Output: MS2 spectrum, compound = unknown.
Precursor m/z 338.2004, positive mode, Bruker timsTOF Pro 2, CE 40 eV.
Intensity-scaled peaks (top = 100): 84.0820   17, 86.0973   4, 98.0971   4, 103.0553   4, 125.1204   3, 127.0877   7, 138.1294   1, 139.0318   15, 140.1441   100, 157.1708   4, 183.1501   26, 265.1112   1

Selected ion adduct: [M+H]+. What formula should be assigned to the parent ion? C18H29ClN3O+. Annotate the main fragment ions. 183.1501 C10H19N2O+; 140.1441 C9H18N+; 139.0318 C8H8Cl+; 127.0877 C6H11N2O+; 84.0820 C5H10N+. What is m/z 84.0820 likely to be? C5H10N+. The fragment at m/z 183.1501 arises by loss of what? C8H10ClN. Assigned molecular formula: C18H28ClN3O. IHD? 6. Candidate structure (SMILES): CC(C)CN1CCC(NC(=O)NC(C)c2ccccc2Cl)CC1.
